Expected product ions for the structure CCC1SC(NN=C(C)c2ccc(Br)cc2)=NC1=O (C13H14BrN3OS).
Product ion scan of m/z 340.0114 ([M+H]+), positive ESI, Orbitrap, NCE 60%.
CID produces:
tall, above 30% of base peak | 172.9594 182.9549 195.9753 [C8H7BrN+]
medium, 5-30% | 75.0260 [C3H7S+] 94.0409 154.9488 [C6H4Br+]
short, below 5% | 73.0103 [C3H5S+] 76.0304 [C6H4+] 145.0425 [C5H9N2OS+] 168.9645
